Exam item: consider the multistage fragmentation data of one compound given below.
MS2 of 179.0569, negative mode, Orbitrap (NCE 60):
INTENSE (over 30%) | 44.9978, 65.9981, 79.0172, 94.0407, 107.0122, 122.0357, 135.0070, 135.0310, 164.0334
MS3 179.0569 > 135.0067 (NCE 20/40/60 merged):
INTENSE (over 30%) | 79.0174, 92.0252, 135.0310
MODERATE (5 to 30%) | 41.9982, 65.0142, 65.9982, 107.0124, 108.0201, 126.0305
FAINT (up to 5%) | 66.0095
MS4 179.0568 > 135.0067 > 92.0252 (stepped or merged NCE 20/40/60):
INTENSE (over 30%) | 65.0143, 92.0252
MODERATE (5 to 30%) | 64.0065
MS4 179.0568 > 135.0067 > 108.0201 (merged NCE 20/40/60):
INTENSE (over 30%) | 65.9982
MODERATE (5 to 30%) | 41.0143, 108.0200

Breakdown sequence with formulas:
C7H7N4O2- -(C2H6N)-> C5HN3O2-
ADDUCT: [M-H]-
FORMULA: C7H8N4O2
CLASS: Purines and purine derivatives
NP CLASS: Alkaloids > Pseudoalkaloids
NAME: theophylline
SMILES: Cn1c(=O)c2[nH]cnc2n(C)c1=O
REPORTED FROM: Paullinia cupana, Ilex paraguariensis, Theobroma cacao and 12 more
